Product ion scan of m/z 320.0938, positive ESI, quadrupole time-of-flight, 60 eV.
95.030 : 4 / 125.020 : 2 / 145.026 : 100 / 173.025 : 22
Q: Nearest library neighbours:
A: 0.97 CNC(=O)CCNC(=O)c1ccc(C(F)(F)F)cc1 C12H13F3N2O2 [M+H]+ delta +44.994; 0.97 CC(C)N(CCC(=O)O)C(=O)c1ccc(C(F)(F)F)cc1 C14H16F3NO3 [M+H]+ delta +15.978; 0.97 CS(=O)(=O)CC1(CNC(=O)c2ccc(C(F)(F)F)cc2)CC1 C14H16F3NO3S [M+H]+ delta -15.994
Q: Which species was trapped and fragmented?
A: [M+H]+
Q: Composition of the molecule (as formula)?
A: C14H16F3NO2S
Q: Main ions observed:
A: 145.026 C7H4F3+
Q: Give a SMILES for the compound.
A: CS(=O)C1(CNC(=O)c2cccc(C(F)(F)F)c2)CCC1
